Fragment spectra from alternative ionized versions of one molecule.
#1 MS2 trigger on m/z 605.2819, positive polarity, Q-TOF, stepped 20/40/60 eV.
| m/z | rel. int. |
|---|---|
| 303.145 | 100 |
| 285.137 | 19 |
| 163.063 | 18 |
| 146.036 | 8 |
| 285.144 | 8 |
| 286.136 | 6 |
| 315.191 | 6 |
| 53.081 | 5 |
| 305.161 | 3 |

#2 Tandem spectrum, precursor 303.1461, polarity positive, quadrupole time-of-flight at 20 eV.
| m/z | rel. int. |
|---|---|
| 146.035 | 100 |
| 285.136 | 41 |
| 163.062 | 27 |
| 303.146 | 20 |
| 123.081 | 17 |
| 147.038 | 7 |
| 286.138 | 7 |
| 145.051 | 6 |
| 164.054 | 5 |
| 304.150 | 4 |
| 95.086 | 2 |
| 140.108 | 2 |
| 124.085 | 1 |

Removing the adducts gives 302.1373 from 605.2819 as [2M+H]+, 302.1388 from 303.1461 as [M+H]+.
Question: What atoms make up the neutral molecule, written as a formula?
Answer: C15H18N4O3
Question: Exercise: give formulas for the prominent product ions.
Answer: from the [2M+H]+ precursor, 303.145 C15H19N4O3+, 285.137 C15H17N4O2+, 163.063 C7H7N4O+, 146.036 C7H4N3O+
Question: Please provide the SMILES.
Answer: c1cnc2c(C(=O)NC3(C)CCCCC3C(=O)O)cnn2c1
